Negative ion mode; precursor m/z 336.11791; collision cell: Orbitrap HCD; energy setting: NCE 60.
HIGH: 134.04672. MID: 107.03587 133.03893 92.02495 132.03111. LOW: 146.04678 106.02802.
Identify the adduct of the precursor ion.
[M-H]-
Q: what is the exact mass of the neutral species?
337.1263
Formulas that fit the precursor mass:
C14H14F3N7 (-3.2 ppm), C16H17F6N (-4.0 ppm), C11H23F3NO5P (-4.2 ppm), C12H23ClF3NO4 (-4.7 ppm), C14H19F4N3S (+4.8 ppm); 30 CHNOPSFCl formulas within 5 ppm
From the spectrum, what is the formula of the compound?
C14H14F3N7
What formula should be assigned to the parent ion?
C14H13F3N7-
Which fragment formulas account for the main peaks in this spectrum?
134.04672 C5H4N5-; 133.03893 C5H3N5-; 132.03111 C5H2N5-
Which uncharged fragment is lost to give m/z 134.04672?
C9H9F3N2
Telltale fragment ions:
134.04672 = deprotonated adenine
Structural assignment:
FC(F)(F)c1nc(CNc2ncnc3nc[nH]c23)c2n1CCCC2
